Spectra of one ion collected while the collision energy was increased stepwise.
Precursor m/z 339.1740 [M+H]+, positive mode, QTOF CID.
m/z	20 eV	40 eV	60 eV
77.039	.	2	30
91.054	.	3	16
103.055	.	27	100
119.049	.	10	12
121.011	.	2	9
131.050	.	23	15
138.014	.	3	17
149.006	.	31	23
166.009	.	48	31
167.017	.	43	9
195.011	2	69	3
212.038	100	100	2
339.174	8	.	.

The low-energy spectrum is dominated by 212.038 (C9H10NO3S+), the high-energy spectrum by 103.055 (C8H7+).
Formula	C17H26N2O3S
Smiles	Cc1cc(C)c(S(N)(=O)=O)cc1C(=O)N(CCC(C)C)C1CC1
